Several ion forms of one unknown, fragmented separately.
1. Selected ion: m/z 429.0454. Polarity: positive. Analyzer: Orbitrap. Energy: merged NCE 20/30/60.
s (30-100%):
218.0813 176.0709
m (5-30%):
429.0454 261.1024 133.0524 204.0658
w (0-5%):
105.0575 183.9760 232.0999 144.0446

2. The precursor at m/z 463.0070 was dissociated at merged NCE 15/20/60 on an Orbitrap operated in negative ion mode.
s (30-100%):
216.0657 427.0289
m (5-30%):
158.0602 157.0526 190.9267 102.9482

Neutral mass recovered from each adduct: 428.0381 from 429.0454 as [M+H]+, 428.0376 from 463.0070 as [M+Cl]-.
What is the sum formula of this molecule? C20H17BrN2O4. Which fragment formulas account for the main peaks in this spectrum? from the [M+Cl]- precursor, 427.0289 C20H16BrN2O4-; 216.0657 C12H10NO3-. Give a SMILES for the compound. COC(=O)c1cc(OCC(=O)Nc2ccc(Br)cc2)c2cc(C)ccc2n1.
